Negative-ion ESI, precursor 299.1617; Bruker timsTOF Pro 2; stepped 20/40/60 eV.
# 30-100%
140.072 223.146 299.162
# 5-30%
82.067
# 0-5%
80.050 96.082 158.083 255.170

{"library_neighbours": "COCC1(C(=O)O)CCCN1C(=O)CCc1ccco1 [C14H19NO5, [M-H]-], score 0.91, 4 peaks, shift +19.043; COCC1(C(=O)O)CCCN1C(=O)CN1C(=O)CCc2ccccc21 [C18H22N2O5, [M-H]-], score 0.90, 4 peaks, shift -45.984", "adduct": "[M-H]-", "candidate_formulas": "C20H22F2 (+0.1 ppm), C14H24N2O5 (+1.5 ppm), C8H25N6O4P (+5.0 ppm); 21 CHNOPSFCl formulas within 10 ppm", "formula": "C14H24N2O5", "smiles": "C(=O)(O)C1(COC)CCCN1C(=O)CNC(=O)C(C)(C)C"}
